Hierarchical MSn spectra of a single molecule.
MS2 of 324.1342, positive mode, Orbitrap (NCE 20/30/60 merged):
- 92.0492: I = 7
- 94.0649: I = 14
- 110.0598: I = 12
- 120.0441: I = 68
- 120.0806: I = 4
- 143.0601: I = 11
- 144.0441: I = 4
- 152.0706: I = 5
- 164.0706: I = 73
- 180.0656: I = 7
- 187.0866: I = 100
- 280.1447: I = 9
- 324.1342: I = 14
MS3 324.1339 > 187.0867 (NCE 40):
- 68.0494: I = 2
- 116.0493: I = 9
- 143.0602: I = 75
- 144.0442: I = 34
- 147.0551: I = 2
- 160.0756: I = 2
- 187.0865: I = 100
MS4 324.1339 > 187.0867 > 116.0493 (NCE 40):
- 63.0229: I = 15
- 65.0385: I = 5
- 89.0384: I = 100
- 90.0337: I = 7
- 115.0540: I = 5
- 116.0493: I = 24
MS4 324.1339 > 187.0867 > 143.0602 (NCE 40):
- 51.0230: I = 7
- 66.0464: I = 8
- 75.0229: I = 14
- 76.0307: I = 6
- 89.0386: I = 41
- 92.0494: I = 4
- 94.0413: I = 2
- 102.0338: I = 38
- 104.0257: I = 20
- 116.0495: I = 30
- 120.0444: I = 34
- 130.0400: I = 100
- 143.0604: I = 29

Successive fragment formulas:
C18H18N3O3+ -(C7H7NO2)-> C11H11N2O+ -(C3H5NO)-> C8H6N+
C18H18N3O3+ -(C7H7NO2)-> C11H11N2O+ -(C2H4O)-> C9H7N2+
- How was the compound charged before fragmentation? [M+H]+
- Molecular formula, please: C18H17N3O3
- Chemical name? 2-(2-methyl-4-oxo-3(4H)-quinazolinyl)ethyl 6-methylnicotinate
- SMILES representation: Cc1ccc(C(=O)OCCn2c(C)nc3ccccc3c2=O)cn1
